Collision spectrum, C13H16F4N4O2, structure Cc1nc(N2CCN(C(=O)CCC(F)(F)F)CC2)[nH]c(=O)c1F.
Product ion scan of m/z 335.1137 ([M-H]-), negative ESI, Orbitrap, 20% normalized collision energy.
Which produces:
x=120.0261; int=2
x=211.0993; int=13
x=335.1130; int=100
